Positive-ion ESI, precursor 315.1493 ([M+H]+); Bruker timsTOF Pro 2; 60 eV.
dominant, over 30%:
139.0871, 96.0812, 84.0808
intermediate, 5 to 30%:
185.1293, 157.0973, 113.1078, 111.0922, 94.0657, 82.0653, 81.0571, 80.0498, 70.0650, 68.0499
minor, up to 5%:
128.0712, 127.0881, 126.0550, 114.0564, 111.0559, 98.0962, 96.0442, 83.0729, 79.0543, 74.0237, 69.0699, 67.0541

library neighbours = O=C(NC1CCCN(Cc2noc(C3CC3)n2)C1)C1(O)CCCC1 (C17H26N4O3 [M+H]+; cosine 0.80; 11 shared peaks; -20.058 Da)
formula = C13H22N4O3S
fragments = 139.0871 C7H11N2O+; 96.0812 C6H10N+; 84.0808 C5H10N+
groups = tertiary amine, carbamate, piperidine
smiles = CCOC(=O)NC1CCCN(Cc2nnc(OCC)s2)C1
